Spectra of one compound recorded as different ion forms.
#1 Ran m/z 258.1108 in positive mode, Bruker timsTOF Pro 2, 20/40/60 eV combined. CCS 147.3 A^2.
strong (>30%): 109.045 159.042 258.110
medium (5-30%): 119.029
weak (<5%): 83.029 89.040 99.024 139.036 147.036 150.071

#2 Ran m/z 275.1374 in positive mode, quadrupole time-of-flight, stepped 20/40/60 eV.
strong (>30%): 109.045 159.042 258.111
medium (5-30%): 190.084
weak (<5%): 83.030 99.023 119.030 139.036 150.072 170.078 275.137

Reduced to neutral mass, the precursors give 274.1301 from 258.1108 as [M+H-NH3]+, 274.1301 from 275.1374 as [M+H]+.
FORMULA: C13H17F3N2O
FRAGMENTS: from the [M+H-NH3]+ precursor, 159.042 C8H6F3+, 119.029 C8H4F+, 109.045 C7H6F+
SMILES: CN(Cc1ccccc1C(F)(F)F)C(=O)CCCN
NAME: 4-amino-N-methyl-N-{[2-(trifluoromethyl)phenyl]methyl}butanamide
